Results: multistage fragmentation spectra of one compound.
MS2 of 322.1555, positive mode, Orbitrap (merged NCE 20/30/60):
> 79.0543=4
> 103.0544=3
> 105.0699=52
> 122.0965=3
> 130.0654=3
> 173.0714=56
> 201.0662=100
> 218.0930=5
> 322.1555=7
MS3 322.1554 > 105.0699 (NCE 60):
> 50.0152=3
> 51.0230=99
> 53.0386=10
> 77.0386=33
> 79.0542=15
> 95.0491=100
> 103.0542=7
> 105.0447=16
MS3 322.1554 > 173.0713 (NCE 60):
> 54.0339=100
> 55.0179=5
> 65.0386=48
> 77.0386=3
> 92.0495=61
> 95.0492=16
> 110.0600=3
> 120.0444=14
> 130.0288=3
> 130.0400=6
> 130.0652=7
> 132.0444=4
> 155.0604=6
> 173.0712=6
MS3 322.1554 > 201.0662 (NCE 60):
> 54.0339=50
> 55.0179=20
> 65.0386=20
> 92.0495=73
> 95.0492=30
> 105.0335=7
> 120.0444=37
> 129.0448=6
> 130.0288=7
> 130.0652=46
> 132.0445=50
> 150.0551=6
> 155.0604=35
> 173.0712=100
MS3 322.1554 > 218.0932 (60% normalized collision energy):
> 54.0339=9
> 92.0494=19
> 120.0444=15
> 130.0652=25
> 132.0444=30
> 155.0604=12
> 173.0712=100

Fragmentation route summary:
C19H20N3O2+ -(C11H11N3O2)-> C8H9+
C19H20N3O2+ -(C9H11NO)-> C10H9N2O+
C19H20N3O2+ -(C8H11N)-> C11H9N2O2+
C19H20N3O2+ -(C8H8)-> C11H12N3O2+
How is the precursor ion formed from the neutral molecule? [M+H]+
Which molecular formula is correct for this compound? C19H19N3O2
Molecular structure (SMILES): c1cccc2c(=O)[nH]c(CCC(=O)NC(C)c3ccccc3)nc12
